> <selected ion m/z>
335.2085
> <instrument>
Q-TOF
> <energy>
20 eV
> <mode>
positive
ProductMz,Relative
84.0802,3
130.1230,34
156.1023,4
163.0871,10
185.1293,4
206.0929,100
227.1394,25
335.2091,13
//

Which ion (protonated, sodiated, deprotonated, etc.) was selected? [M+H]+. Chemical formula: C17H26N4O3. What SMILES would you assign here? CCOC1CCCN(C(=O)NCCC(=O)Nc2ccc(C)cn2)C1.
